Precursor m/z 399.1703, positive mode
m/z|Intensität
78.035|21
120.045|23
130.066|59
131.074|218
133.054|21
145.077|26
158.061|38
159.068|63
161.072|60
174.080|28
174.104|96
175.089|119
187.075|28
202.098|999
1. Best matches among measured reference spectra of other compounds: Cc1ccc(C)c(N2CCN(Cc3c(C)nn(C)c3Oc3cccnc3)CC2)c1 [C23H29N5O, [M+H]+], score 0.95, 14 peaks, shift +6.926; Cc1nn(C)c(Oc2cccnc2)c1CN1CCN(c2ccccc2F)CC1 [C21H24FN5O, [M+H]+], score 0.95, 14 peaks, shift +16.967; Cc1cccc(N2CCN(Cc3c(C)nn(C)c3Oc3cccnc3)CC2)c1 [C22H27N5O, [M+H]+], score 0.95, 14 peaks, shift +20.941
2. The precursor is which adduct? [M+H]+
3. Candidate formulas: C20H23ClN6O (+2.1 ppm), C16H31ClN2O5S (-3.0 ppm), C12H27ClF4N6S (-3.1 ppm), C18H33ClFO2PS (+4.7 ppm), C18H27FN4OS2 (+5.0 ppm); 120 CHNOPSFCl formulas within 10 ppm
4. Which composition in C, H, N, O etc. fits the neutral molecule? C20H23ClN6O
5. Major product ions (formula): 202.098 C11H12N3O+, 131.074 C9H9N+, 130.066 C9H8N+
6. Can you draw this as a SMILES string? Cc1nn(C)c(Oc2cccnc2)c1CN1CCN(c2ccncc2Cl)CC1
7. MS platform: Bruker timsTOF Pro 2
8. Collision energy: 40 eV
9. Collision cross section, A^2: 194.8
